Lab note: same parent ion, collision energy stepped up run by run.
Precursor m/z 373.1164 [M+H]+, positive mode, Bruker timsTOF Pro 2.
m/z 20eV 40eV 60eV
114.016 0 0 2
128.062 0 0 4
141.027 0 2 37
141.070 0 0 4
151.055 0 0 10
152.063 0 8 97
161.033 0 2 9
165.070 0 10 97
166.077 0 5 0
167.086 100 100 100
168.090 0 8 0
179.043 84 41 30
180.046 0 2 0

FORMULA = C20H15F3N2O2
NAME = N-[2-oxo-5-(trifluoromethyl)-1,2-dihydropyridin-3-yl]-2,2-diphenylacetamide
SMILES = O=C(Nc1cc(C(F)(F)F)c[nH]c1=O)C(c1ccccc1)c1ccccc1
